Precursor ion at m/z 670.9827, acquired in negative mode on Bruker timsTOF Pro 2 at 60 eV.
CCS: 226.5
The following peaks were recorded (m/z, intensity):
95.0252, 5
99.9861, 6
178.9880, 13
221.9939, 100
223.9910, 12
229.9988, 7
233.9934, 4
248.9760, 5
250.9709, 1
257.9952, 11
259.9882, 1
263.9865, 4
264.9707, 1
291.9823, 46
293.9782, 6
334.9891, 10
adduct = [2M-H]-
neutral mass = 335.9947
formula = C12H8ClF3N2O2S
groups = amide; benzene ring; thiazole; trifluoromethyl; aryl chloride
smiles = O=C(NCc1csc(=O)[nH]1)c1ccc(Cl)cc1C(F)(F)F
